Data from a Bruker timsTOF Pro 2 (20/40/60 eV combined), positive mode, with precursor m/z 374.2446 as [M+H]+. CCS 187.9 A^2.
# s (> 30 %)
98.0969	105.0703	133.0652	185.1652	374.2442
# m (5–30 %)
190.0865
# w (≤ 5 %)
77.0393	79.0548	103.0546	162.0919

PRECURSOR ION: C21H32N3O3+
DIAGNOSTIC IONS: 77.0393 = phenyl
FORMULA: C21H31N3O3
SMILES: Cc1cc(C)cc(C(=O)NCC(=O)N2CCC(CN3CCOCC3)CC2)c1
